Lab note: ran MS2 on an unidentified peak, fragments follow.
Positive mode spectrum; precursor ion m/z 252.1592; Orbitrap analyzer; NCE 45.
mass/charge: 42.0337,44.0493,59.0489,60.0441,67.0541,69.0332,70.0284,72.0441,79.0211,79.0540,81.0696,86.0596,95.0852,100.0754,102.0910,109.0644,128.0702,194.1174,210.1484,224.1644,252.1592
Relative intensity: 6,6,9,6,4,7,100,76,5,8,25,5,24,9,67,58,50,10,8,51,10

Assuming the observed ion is [M+H-H2O]+, M is 252.1592 + 17.0033 = 269.1625 Da.
At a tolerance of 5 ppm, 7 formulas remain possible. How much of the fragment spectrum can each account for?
C14H23NO4 -0.8 ppm, 99%
C9H24ClN5O2 +2.4 ppm, 38%
C8H24N5O3P +3.0 ppm, 77%
C7H23N7O2S -3.4 ppm, 78%
C7H20FN7O3 +4.9 ppm, 77%
With C14H23NO4, the peak at m/z 128.0702 becomes C6H10NO2+; with C7H23N7O2S it stays unassigned.
Fragment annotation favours C14H23NO4, with a -0.8 ppm error and RDBE of 4.
Formulas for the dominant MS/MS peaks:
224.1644 C13H22NO2+, loss of carbon monoxide (CO)
194.1174 C11H16NO2+, loss of C3H6O
128.0702 C6H10NO2+, loss of C8H12O
109.0644 C7H9O+, loss of C7H13NO2
102.0910 C5H12NO+, loss of C9H10O2
95.0852 C7H11+, loss of C7H11NO3
81.0696 C6H9+, loss of C8H13NO3
72.0441 C3H6NO+, loss of C11H16O2
70.0284 C3H4NO+, loss of C11H18O2
Fragments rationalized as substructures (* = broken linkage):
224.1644 *CC1(CC(=O)N2CCOCC2C)CCCC1
194.1174 *C1COCCN1C(=O)CC1(*)CCCC1
128.0702 *C(=O)N1CCOCC1C
102.0910 *N1CCOCC1C
Identified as CC1COCCN1C(=O)CC1(CC(=O)O)CCCC1 (molecular formula C14H23NO4).
